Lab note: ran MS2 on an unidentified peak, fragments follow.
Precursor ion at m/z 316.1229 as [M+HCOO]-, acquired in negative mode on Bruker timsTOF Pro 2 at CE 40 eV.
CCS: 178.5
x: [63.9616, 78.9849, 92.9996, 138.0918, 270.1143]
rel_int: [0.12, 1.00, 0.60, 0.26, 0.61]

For [M+HCOO]- the neutral molecule weighs 316.1229 - 44.9982 = 271.1247.
For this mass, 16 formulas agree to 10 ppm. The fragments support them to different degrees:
C11H15F2N5O +0.9 ppm, 95%
C13H21NO3S +1.8 ppm, 100%
C11H18FN5S -7.4 ppm, 100%
C13H21NO3S and C11H18FN5S explain the fragments about equally well. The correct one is C13H21NO3S (+1.8 ppm, RDBE 4).
Sub-formulas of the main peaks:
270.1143 C13H20NO3S-, loss of formic acid from the adduct (CH2O2)
138.0918 C8H12NO-, loss of C6H10O4S
78.9849 CH3O2S-, loss of C13H19NO3
63.9616 O2S-, loss of C14H22NO3
Confirmed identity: N-(1,1-dioxo-1lambda6-thian-3-yl)bicyclo[4.1.0]heptane-7-carboxamide, C13H21NO3S, O=C(NC1CCCS(=O)(=O)C1)C1C2CCCCC21
